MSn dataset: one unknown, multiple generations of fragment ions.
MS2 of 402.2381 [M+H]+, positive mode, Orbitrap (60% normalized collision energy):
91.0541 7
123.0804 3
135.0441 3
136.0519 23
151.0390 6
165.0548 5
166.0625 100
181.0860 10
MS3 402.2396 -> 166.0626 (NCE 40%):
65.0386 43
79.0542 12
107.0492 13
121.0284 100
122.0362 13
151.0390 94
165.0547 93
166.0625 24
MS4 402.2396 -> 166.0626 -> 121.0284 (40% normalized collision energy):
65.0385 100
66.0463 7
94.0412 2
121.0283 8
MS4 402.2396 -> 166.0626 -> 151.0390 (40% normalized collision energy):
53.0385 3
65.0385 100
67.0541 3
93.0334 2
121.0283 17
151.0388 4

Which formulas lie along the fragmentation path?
C22H32N3O4+ -(C13H22N3O)-> C9H10O3+ -(C2H5O)-> C7H5O2+
C22H32N3O4+ -(C13H22N3O)-> C9H10O3+ -(CH3)-> C8H7O3+
1. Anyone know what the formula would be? C22H31N3O4
2. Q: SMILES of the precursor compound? COc1ccc(CN2CCN(C(=O)Cn3c(C)ccc3C)CC2)c(OC)c1OC
